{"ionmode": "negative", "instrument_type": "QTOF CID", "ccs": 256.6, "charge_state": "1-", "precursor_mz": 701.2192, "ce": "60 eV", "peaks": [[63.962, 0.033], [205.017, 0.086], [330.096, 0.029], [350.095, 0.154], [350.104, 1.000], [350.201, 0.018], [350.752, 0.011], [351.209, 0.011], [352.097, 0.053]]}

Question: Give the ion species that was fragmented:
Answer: [2M-H]-
Question: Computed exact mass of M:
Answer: 351.1116
Question: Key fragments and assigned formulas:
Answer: 63.962 O2S-
Question: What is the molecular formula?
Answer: C15H20F3NO3S
Question: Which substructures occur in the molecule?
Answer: alcohol; sulfonamide; benzene ring; trifluoromethyl
Question: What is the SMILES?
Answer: Cc1ccc(S(=O)(=O)NC2CCC(CO)CC2)cc1C(F)(F)F
